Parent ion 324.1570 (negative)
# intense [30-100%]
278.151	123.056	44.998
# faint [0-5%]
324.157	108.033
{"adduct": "[M+HCOO]-", "formula": "C14H21N3O3", "fragments": "278.151 C14H20N3O3-; 123.056 C6H7N2O-", "smiles": "CCC1(NC(=O)Nc2cccnc2OC)CCOCC1", "instrument": "Orbitrap ID-X", "collision_energy": "15% (normalized)"}
